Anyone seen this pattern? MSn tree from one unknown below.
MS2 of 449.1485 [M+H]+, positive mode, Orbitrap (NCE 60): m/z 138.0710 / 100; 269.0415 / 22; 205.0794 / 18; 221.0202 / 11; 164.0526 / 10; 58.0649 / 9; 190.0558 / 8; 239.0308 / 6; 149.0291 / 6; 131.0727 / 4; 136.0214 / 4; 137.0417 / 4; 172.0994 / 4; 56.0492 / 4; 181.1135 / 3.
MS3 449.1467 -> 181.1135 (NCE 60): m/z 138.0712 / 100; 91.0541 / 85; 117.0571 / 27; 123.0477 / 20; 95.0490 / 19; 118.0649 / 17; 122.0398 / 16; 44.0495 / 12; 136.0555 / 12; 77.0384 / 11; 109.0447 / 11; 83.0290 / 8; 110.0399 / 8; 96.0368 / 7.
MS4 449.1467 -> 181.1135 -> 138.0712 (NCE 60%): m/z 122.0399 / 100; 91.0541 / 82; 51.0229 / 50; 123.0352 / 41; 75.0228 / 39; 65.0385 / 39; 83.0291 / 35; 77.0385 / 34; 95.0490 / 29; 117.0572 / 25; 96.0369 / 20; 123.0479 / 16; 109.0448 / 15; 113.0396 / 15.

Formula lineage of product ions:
C21H26FN4O2S2+ -(C11H12N2O2S2)-> C10H14FN2+ -(C2H5N)-> C8H9FN+
1. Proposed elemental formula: C21H25FN4O2S2
2. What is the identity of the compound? 1-{[4-(3,4-DIMETHYL-1H-PYRAZOL-5-YL)-2,5-DIMETHYLTHIOPHEN-3-YL]SULFONYL}-4-(2-FLUOROPHENYL)PIPERAZINE
3. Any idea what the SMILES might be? Cc1[nH]nc(-c2c(C)sc(C)c2S(=O)(=O)N2CCN(c3ccccc3F)CC2)c1C
